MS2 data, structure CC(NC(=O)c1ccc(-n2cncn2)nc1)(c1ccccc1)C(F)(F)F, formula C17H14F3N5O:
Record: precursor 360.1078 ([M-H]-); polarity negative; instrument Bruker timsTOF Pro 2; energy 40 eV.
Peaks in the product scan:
# m/z	intensità
68.0261	13
68.9970	24
118.0403	3
133.0512	3
143.0359	3
145.0516	100
159.0671	11
187.0625	41
220.0872	3
247.0622	2
247.0982	2
248.0720	5
263.0939	20
275.0818	17
290.1063	42
360.1087	2
CCS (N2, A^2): 180.4
